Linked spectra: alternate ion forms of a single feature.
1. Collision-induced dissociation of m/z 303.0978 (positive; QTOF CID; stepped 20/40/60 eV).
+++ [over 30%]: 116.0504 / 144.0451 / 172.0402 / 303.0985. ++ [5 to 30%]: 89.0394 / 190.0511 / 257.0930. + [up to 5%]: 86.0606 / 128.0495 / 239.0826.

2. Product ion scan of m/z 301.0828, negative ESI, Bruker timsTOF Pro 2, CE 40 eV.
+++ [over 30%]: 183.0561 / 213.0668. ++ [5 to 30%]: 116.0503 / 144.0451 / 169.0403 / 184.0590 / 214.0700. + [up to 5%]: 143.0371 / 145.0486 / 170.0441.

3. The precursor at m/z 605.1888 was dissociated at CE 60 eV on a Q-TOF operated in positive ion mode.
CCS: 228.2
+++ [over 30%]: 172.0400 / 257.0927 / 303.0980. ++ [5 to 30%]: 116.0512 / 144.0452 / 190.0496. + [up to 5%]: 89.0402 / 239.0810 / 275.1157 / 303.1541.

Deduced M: 302.0905 from 303.0978 as [M+H]+; 302.0901 from 301.0828 as [M-H]-; 302.0908 from 605.1888 as [2M+H]+.
Formula: C15H14N2O5
Fragments: from the [M+H]+ precursor, 257.0930 C14H13N2O3+, 172.0402 C10H6NO2+, 144.0451 C9H6NO+, 128.0495 C9H6N+, 116.0504 C8H6N+
Smiles: O=C(O)C1CN(C(=O)c2cc(O)nc3ccccc23)CCO1
